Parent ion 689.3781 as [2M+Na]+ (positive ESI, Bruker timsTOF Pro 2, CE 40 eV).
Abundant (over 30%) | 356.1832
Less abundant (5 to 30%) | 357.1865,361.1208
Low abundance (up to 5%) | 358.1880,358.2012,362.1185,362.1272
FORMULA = C19H27NO4
PRECURSOR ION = C38H54N2NaO8+
